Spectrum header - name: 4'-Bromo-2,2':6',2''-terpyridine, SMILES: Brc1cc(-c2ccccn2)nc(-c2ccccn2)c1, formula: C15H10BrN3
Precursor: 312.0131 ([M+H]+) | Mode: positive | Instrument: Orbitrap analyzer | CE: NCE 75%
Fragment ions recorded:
strong (>30%): 102.0465 128.0496 129.0574 155.0605 [C10H7N2+] 232.0873 [C15H10N3+]
medium (5-30%): 79.0417 [C5H5N+] 130.0652 154.0527 [C10H6N2+] 205.0763 233.0950 [C15H11N3+] 312.0135 [C15H11BrN3+]
